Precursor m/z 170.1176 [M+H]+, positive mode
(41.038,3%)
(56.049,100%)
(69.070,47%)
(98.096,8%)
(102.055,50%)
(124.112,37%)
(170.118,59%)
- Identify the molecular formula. C9H15NO2
- Precursor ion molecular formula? C9H16NO2+
- What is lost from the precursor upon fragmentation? CH2O2 (formic acid (or H2O + CO)) to 124.112
- SMILES: N1(C2CCCC2)CCC1C(=O)O
- Compound: 1-cyclopentylazetidine-2-carboxylic Acid
- MS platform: Orbitrap ID-X
- Collision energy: NCE 30
